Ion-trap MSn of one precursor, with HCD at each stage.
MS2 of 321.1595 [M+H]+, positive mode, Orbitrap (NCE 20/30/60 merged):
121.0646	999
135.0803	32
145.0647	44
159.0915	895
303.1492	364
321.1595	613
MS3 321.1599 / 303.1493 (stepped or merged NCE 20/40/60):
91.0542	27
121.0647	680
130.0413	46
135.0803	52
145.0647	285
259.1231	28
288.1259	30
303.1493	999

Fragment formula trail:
C20H21N2O2+, minus H2O gives C20H19N2O+
Composition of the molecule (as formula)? C20H20N2O2
SMILES: C(Cc1ccc(OC)cc1)C(=O)Nc1cccc2ccc(C)nc12
Proper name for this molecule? 3-(4-methoxyphenyl)-N-(2-methylquinolin-8-yl)propanamide
